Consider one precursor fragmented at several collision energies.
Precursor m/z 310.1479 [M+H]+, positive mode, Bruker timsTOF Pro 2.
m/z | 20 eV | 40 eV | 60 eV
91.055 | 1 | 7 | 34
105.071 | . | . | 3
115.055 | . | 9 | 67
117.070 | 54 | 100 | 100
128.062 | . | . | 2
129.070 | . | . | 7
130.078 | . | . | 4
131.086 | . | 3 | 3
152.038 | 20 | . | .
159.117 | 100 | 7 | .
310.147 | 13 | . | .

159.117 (C12H15+) is most intense at low collision energy but is overtaken by 117.070 (C9H9+) at high collision energy.
FORMULA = C16H23NO3S
SMILES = C1CCc2ccccc2C1(C)CNC(=O)CS(=O)(=O)CC
